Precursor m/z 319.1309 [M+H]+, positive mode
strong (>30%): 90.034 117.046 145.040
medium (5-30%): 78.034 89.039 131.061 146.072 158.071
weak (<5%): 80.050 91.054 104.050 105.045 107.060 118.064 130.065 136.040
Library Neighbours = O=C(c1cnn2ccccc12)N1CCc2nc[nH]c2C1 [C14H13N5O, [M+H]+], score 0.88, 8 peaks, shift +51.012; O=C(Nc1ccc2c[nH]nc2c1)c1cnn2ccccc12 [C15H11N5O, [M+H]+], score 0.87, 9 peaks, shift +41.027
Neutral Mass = 318.1229
Candidate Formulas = C17H14N6O (+2.2 ppm), C13H22N2O5S (-4.1 ppm), C19H23ClS (+8.6 ppm), C12H22F3O4P (+8.9 ppm); 56 CHNOPSFCl formulas within 10 ppm
Formula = C17H14N6O
Fragments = 158.071 C9H8N3+, 146.072 C8H8N3+, 145.040 C8H5N2O+, 117.046 C7H5N2+, 107.060 C6H7N2+, 90.034 C6H4N+, 80.050 C5H6N+, 78.034 C5H4N+
Rdbe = 14
Smiles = O=C(NCc1ccnc(-n2cccn2)c1)c1n[nH]c2ccccc12
Instrument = Bruker timsTOF Pro 2
Collision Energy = 60 eV
Ccs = 177.5
